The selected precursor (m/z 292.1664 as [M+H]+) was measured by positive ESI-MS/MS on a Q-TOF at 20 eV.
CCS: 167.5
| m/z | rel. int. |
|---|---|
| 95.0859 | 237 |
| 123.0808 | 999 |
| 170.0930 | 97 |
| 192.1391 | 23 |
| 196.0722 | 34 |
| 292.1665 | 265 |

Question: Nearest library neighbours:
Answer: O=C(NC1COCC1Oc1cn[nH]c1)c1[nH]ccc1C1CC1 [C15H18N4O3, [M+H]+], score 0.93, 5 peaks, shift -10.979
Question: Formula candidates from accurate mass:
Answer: C13H26NO4P (-2.8 ppm), C15H21N3O3 (+2.9 ppm), C13H18FN7 (-5.7 ppm), C9H22N7O2P (+6.4 ppm), C15H21F4N (-6.5 ppm); 15 CHNOPSFCl formulas within 10 ppm
Question: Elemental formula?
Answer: C15H21N3O3
Question: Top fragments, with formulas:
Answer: 196.0722 C8H10N3O3+; 170.0930 C7H12N3O2+; 123.0808 C8H11O+; 95.0859 C7H11+
Question: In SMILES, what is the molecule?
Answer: CC(C(=O)NC1COCC1Oc1cn[nH]c1)=C1CCCC1
